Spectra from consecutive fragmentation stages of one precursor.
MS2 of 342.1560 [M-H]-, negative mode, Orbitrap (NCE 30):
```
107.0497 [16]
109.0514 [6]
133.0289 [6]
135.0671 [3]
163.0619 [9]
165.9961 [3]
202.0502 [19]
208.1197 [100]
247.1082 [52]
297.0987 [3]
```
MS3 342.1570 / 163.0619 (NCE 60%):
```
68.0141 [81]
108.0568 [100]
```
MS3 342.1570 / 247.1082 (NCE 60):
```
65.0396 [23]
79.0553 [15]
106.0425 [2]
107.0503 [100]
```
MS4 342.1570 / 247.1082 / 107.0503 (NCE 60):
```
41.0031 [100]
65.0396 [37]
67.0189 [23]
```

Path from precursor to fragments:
C17H20N5O3-, minus C10H13NO2 gives C7H7N4O-
C17H20N5O3-, minus C4H5N3 gives C13H15N2O3-, minus C6H8N2O2 gives C7H7O-
Formula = C17H21N5O3
Smiles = Cc1nnc2n1CC(C(=O)N(C)C)N(C(=O)Cc1cccc(O)c1)C2
